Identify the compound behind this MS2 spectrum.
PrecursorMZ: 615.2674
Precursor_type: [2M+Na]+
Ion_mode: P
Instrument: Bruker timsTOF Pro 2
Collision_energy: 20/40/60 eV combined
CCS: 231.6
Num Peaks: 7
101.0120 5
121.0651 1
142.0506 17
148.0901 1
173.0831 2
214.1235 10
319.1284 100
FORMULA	C15H16N6O
SMILES	COc1ccccc1CN(c1ccc2nnnn2n1)C1CC1
